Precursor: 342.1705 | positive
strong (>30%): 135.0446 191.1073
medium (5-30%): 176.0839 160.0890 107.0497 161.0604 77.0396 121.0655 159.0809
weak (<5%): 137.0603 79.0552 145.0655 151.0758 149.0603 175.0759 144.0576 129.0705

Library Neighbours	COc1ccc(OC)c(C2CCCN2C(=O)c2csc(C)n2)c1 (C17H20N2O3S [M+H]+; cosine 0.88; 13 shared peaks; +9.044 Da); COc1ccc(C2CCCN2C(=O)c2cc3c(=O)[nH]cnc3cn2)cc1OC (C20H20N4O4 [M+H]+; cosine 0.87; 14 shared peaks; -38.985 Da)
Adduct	[M+H]+
Neutral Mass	341.1627
Candidate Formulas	C20H23NO4 (+1.5 ppm), C12H27N3O6S (+3.4 ppm), C13H28FN3O2S2 (+7.4 ppm), C18H22F3NO2 (+8.7 ppm); 41 CHNOPSFCl formulas within 10 ppm
Formula	C20H23NO4
Fragments	191.1073 C12H15O2+, 176.0839 C11H12O2+, 135.0446 C8H7O2+
Smiles	N1(C(=O)c2cc(C)ccc2O)CC(Cc2cc(OC)cc(OC)c2)C1
Instrument	Bruker timsTOF Pro 2
Collision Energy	40 eV
Ccs	175.1
